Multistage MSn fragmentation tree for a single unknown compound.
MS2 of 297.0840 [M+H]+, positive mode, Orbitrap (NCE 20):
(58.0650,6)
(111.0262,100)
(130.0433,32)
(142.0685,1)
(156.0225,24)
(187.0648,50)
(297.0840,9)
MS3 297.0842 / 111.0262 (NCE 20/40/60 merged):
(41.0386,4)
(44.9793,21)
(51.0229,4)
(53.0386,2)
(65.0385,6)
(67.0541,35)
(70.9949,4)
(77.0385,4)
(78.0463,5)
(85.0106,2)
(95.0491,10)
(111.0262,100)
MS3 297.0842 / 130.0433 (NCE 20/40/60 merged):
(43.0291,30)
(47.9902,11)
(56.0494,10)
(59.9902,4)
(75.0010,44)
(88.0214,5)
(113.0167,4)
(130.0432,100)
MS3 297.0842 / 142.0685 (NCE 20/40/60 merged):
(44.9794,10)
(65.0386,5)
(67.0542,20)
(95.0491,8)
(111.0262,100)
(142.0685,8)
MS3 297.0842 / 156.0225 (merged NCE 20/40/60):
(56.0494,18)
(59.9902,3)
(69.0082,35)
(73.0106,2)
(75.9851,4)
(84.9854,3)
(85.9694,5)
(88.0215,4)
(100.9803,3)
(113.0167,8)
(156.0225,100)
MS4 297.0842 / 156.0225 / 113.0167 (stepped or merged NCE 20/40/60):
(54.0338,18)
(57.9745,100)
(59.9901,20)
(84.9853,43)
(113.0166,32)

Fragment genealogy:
C12H17N4OS2+, minus C6H10N4OS gives C6H7S+
C12H17N4OS2+, minus C8H9NOS gives C4H8N3S+
C12H17N4OS2+, minus C5H5N3OS gives C7H12NS+
C12H17N4OS2+, minus C7H11NS gives C5H6N3OS+, minus CHNO gives C4H5N2S+
What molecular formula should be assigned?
C12H16N4OS2
Report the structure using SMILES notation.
CCc1nnc(NC(=O)N(C)C(C)c2cccs2)s1
